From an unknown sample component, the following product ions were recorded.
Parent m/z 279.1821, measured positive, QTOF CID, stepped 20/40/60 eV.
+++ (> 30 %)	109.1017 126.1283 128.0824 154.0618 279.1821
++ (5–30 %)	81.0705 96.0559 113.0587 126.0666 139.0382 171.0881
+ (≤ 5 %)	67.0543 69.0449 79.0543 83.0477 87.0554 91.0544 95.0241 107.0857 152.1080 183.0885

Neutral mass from [M+H]+: 279.1821 - 1.0073 = 278.1748 Da.
Formula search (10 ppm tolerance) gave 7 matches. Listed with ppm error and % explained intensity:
C14H22N4O2 +2.0 ppm, 100%
C11H23FN4O3 -2.1 ppm, 61%
C12H27N2O3P -4.0 ppm, 39%
Given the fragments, C14H22N4O2 is the most plausible formula (+2.0 ppm; RDBE 6).
Identify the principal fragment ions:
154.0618 C6H8N3O2+, loss of C8H15N
128.0824 C5H10N3O+, loss of C9H13NO
126.1283 C8H16N+, loss of C6H7N3O2
109.1017 C8H13+, loss of C6H10N4O2
96.0559 C4H6N3+, loss of C10H17NO2
Identified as COc1nn(C)cc1NC(=O)NCC1CCC=CCC1 (molecular formula C14H22N4O2).
